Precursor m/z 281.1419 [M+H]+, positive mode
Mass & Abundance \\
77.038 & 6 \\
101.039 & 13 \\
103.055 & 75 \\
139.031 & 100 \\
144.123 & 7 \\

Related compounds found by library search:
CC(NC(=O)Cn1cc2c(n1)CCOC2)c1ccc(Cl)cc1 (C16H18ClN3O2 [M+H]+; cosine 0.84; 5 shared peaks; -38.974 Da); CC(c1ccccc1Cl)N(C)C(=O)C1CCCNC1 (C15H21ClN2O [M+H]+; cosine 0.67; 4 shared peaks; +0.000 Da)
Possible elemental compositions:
C15H21ClN2O (+1.4 ppm), C11H22FN2O3P (-2.1 ppm), C14H26Cl2O (-5.2 ppm), C8H17F5N4O (+8.5 ppm), C16H24S2 (+9.6 ppm); 19 CHNOPSFCl formulas within 10 ppm
So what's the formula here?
C15H21ClN2O
Assigned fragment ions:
139.031 C8H8Cl+; 103.055 C8H7+; 101.039 C8H5+; 77.038 C6H5+
Are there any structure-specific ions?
77.038 = phenyl
SMILES:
CCC(N)C(=O)N(C1CC1)C(C)c1ccc(Cl)cc1
MS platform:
Bruker timsTOF Pro 2
Collision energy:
40 eV
CCS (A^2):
235.9
